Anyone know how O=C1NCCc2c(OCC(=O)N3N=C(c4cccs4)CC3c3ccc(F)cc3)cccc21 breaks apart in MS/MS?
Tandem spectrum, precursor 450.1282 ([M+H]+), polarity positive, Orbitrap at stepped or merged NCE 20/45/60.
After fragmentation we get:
109.0443  32 [C7H6F+], 110.0054  27 [C5H4NS+], 136.0314  49, 151.0319  100 [C7H7N2S+], 176.0701  38 [C10H10NO2+], 230.0428  27 [C13H9FNS+], 259.0692  54 [C14H12FN2S+], 450.1284  88 [C24H21FN3O3S+]
